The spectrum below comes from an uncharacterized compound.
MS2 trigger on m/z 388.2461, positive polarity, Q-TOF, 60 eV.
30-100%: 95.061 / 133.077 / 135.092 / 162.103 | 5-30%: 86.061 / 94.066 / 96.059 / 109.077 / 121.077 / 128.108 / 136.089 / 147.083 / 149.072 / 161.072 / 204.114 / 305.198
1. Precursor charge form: [M+H]+
2. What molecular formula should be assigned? C19H29N7O2
3. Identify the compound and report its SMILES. O=C(C1CN(Cc2ncnn2C)CC1c1cnn(C)c1)N1CCOCC1(C)C
